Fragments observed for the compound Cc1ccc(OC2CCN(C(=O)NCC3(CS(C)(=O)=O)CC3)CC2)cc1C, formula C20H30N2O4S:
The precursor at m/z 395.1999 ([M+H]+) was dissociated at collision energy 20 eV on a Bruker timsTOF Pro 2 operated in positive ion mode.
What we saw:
- 84.081|21%
- 110.060|3%
- 135.081|4%
- 147.049|4%
- 190.087|3%
- 206.155|45%
- 232.134|45%
- 273.127|26%
- 395.201|100%
CCS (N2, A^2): 202.2
